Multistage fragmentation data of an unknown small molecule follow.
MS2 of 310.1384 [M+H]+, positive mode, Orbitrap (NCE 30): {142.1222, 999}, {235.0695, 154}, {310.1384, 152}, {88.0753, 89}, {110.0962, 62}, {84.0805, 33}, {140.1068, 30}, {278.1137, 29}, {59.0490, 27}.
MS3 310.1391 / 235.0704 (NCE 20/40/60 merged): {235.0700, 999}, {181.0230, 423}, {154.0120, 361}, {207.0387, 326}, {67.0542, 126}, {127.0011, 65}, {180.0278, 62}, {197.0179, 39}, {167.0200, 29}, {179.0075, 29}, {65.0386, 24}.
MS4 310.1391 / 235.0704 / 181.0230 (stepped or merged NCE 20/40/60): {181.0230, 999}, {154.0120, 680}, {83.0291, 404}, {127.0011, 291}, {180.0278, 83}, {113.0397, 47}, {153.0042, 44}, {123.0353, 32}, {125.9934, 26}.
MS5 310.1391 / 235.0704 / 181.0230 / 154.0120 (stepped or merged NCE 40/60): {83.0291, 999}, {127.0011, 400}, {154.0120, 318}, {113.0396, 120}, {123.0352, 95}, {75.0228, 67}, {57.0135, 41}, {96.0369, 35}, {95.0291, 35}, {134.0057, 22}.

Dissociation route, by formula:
C15H21FN3OS+, minus C3H9NO gives C12H12FN2S+, minus C4H6 gives C8H6FN2S+, minus CHN gives C7H5FNS+
1. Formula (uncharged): C15H20FN3OS
2. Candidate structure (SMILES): COCCN1CCC(Nc2nc3cccc(F)c3s2)CC1
